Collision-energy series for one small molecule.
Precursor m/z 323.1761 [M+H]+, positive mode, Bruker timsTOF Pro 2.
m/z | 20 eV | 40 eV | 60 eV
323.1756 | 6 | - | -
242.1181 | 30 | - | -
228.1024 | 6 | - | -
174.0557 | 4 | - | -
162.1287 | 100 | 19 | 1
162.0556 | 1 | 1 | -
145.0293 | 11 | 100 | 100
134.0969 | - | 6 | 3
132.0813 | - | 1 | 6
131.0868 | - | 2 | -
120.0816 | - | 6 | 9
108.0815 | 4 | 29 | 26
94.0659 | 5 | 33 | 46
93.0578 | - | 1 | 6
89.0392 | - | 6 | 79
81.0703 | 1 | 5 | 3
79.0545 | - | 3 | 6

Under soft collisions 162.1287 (C11H16N+) leads; under hard collisions 145.0293 (C9H5O2+) leads.
1. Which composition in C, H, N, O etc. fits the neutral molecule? C20H22N2O2
2. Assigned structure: n1(C)cccc1C1CCCCCN1C(=O)c1cc2ccccc2o1
